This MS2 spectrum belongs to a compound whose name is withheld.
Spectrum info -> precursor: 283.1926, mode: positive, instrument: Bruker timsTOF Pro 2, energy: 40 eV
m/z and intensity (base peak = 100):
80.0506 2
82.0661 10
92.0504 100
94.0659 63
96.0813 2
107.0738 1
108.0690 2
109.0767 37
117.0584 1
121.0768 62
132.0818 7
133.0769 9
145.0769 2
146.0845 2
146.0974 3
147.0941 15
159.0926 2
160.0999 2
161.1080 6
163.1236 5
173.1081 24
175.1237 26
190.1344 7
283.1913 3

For [M+H]+ the neutral molecule weighs 283.1926 - 1.0073 = 282.1853.
Filtering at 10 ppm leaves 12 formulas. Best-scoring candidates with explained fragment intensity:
C14H23FN4O -0.9 ppm, 93%
C17H22N4 +3.1 ppm, 96%
C14H26N4S -8.8 ppm, 89%
Best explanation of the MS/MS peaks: C17H22N4 (+3.1 ppm, RDBE 9).
Identify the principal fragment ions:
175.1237 C11H15N2+, loss of C6H8N2
121.0768 C7H9N2+, loss of C10H14N2
109.0767 C6H9N2+, loss of C11H14N2
94.0659 C6H8N+, loss of C11H15N3
92.0504 C6H6N+, loss of C11H17N3
Substructure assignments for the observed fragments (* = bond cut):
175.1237 *CC1CCN(Cc2cccnc2)C1
121.0768 *CNc1cc(C)ccn1
109.0767 *Nc1cc(C)ccn1
Verdict: c1ccc(CN2CCC(CNc3cc(C)ccn3)C2)cn1 (formula C17H22N4).
